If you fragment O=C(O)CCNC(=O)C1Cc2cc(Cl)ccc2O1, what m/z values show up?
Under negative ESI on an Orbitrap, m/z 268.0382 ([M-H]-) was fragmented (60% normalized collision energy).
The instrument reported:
strong (>30%): 41.9981 [CNO-] 153.0106 [C8H6ClO-]
medium (5-30%): 88.0399 [C3H6NO2-] 117.0341 [C8H5O-] 178.0058 [C9H5ClNO-]
weak (<5%): 59.0133 [C2H3O2-] 142.0292 [C9H4NO-] 150.9950 [C8H4ClO-] 196.0163 [C9H7ClNO2-]
